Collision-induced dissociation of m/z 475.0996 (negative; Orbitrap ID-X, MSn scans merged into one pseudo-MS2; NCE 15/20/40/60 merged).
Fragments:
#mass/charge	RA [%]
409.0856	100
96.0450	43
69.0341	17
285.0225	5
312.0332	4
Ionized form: [M+HCOO]-. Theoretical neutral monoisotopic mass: 430.1008. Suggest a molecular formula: C21H17ClF2N4O2. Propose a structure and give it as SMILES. c12cc(Cl)c(-c3c(O)cccc3F)c(F)c1ncnc2N1CCN(C(=O)C=C)CC1.
